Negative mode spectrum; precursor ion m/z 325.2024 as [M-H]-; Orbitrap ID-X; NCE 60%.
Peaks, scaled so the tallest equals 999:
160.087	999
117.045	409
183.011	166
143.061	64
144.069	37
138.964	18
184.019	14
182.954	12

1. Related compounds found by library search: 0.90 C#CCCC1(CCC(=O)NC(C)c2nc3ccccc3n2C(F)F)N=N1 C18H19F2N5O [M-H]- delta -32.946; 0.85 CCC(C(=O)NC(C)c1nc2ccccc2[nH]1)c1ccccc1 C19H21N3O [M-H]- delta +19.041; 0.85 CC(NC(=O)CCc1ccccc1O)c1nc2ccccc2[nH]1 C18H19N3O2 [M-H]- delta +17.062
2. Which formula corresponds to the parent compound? C19H26N4O
3. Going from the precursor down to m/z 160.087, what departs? C10H15NO
4. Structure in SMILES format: CC(NC(=O)NC1CCC2CCCC2C1)c1nc2ccccc2[nH]1
